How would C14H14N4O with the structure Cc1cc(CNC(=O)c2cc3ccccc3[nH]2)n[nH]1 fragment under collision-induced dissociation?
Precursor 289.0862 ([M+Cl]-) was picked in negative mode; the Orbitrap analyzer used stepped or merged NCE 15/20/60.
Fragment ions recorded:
41.9981(21)
116.0500(8)
159.0558(19)
253.1096(100)
